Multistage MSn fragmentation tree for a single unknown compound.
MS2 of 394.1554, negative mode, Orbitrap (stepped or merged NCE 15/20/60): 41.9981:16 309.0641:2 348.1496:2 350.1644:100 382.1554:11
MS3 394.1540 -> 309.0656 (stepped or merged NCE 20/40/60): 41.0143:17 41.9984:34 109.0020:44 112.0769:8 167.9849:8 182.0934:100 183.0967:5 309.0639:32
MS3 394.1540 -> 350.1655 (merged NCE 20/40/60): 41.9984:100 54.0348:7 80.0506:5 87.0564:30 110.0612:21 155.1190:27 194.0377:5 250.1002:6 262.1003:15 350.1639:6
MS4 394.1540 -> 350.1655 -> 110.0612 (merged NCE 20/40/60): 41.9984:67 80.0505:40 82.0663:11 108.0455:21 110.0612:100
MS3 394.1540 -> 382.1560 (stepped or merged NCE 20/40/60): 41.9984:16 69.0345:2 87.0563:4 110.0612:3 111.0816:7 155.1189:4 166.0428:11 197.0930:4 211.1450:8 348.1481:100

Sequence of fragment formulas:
C19H25ClN3O4- -(CO2)-> C18H25ClN3O2- -(C12H17ClN2O)-> C6H8NO-
C19H25ClN3O4- -(C)-> C18H25ClN3O4-
Q: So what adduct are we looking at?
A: [M-H]-
Q: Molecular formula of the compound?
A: C19H26ClN3O4
Q: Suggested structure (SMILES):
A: CCC(NC(=O)C1CCN(C(=O)N(C)C)CC1)(C(=O)O)c1ccc(Cl)cc1
